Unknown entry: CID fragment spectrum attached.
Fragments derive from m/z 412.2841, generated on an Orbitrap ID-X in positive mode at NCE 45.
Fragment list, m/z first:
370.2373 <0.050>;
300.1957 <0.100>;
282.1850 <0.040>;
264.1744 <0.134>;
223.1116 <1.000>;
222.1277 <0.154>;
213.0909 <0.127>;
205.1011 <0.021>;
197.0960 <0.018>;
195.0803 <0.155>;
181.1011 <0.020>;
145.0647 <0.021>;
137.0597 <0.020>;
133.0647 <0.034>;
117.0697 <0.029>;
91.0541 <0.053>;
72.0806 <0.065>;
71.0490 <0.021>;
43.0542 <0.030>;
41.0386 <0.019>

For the [M+H]+ case the neutral comes to 412.2841 - 1.0073 = 411.2768 Da.
For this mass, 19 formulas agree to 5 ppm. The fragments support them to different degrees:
C21H38ClN5O +0.8 ppm, 25%
C26H37NO3 -1.3 ppm, 99%
C17H39FN5O3P -1.5 ppm, 29%
C26H37NO3 accounts for the largest share of fragment intensity and is selected (-1.3 ppm, RDBE 9).
Given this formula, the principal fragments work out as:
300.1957 C19H26NO2+, loss of C7H12O
264.1744 C19H22N+, loss of C7H16O3
223.1116 C16H15O+, loss of C10H23NO2
213.0909 C14H13O2+, loss of C12H25NO
195.0803 C14H11O+, loss of C12H27NO2
Is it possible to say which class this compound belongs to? Diphenylmethanes
Identified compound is Fesoterodine; C26H37NO3; CC(C)C(=O)Oc1ccc(CO)cc1C(CCN(C(C)C)C(C)C)c1ccccc1
